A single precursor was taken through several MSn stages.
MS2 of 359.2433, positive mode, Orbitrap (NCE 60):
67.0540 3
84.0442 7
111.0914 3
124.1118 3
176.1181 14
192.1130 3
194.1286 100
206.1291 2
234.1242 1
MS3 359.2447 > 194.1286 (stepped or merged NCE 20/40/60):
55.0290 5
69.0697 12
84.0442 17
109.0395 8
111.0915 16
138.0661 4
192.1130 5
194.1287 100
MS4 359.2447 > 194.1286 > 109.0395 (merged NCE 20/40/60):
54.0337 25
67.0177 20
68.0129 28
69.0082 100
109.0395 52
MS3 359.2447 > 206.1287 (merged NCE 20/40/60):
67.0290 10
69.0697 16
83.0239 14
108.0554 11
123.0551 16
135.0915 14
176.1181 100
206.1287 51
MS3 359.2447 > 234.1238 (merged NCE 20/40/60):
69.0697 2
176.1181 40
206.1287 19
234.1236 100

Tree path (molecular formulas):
C20H31N4O2+ -(C10H15NO)-> C10H16N3O+ -(C5H11N)-> C5H5N2O+
C20H31N4O2+ -(C9H15NO)-> C11H16N3O+
C20H31N4O2+ -(C8H15N)-> C12H16N3O2+
{"adduct": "[M+H]+", "formula": "C20H30N4O2", "smiles": "Cc1cc(=O)n(CC(=O)NCCC2=CCCCC2)c(N2CCCCC2)n1", "name": "N-[2-(CYCLOHEX-1-EN-1-YL)ETHYL]-2-[4-METHYL-6-OXO-2-(PIPERIDIN-1-YL)-1,6-DIHYDROPYRIMIDIN-1-YL]ACETAMIDE"}
